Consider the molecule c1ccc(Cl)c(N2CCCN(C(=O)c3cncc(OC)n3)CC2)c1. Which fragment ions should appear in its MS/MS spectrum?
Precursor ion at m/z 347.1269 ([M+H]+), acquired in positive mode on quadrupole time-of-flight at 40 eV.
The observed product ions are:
+++ [over 30%]: [109.0403 [C5H5N2O+],137.0352 [C6H5N2O2+]]
++ [5 to 30%]: [130.0657 [C9H8N+],131.0730 [C9H9N+],136.0512 [C6H6N3O+],140.0270 [C7H7ClN+],166.0425 [C9H9ClN+],166.0616 [C7H8N3O2+],180.0773 [C8H10N3O2+],194.0935]
+ [up to 5%]: [192.0780,220.1084 [C11H14N3O2+]]
